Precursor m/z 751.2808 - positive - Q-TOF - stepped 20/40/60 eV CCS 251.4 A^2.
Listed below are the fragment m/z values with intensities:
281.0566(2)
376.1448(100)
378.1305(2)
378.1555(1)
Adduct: [2M+H]+
So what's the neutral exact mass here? 375.1365
From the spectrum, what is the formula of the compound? C17H21N5O3S
